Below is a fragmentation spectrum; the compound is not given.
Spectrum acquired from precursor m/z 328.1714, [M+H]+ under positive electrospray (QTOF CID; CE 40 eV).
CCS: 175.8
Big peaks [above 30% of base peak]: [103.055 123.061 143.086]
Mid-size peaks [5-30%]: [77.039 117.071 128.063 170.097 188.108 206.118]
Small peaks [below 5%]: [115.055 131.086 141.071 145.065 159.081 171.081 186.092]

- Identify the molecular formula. C20H22FNO2
- Compound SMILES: CC(c1ccccc1F)N1CCC(c2ccccc2C(=O)O)CC1
